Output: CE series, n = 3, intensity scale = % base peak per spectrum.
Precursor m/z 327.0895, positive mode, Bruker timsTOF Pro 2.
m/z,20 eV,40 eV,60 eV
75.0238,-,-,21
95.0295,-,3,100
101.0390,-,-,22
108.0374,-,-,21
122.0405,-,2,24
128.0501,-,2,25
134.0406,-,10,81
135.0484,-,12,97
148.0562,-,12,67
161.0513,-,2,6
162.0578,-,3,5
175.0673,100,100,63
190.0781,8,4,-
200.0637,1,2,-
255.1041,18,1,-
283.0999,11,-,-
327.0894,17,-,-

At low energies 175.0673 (C10H8FN2+) dominates the spectrum; 95.0295 (C6H4F+) does so at high energies.
adduct	[M+H]+
formula	C16H11FN4O3
smiles	O=c1oc(-c2ccco2)nn1Cc1ccn(-c2cccc(F)c2)n1
